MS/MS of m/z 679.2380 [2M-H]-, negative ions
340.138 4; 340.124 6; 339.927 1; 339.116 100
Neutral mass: 340.1223
Assigned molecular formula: C19H17FN2O3
MS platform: Bruker timsTOF Pro 2
Which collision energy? 20 eV
Collision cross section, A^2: 251.8
